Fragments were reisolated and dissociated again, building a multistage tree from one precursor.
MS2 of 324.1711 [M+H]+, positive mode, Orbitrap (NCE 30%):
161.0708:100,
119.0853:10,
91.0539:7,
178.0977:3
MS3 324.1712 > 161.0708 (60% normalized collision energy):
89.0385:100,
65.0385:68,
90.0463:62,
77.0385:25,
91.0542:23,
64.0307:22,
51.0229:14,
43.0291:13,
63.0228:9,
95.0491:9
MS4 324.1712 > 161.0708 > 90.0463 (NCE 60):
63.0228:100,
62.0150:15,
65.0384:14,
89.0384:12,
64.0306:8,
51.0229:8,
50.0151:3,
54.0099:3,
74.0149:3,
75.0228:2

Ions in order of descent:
C19H22N3O2+ -(C10H13NO)-> C9H9N2O+ -(C2H3N2O)-> C7H6+
{"formula": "C19H21N3O2", "smiles": "CCC(C(=O)NCc1cc(-c2ccco2)n(C)n1)c1ccccc1"}
